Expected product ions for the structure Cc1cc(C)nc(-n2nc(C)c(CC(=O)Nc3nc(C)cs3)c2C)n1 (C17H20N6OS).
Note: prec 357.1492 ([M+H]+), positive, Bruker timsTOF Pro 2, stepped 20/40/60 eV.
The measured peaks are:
above 30% of base peak:
243.1248 [C13H15N4O+]
5-30%:
357.1496 [C17H21N6OS+] 215.1295 [C12H15N4+] 174.1031 107.0605 [C6H7N2+]
below 5%:
200.1044 199.0992 [C11H11N4+] 198.1030 [C12H12N3+] 188.1189 172.0937 115.0327 [C4H7N2S+]
CCS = 192.2
